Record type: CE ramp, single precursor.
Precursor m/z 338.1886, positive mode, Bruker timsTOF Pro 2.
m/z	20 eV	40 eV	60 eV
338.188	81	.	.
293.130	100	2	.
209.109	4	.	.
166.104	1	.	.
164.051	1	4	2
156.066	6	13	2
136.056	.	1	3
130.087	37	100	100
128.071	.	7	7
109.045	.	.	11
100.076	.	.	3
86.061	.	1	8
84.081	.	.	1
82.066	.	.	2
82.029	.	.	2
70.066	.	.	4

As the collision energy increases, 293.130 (C15H18FN2O3+) gives way to 130.087 (C6H12NO2+) as the dominant ion.
- Determine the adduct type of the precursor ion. [M+H]+
- Main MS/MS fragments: 293.130 C15H18FN2O3+; 156.066 C7H10NO3+; 130.087 C6H12NO2+; 109.045 C7H6F+
- Assigned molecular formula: C17H24FN3O3
- Give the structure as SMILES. CN(C)Cc1ccc(CNC(=O)N2CC3COCC(C2)O3)cc1F
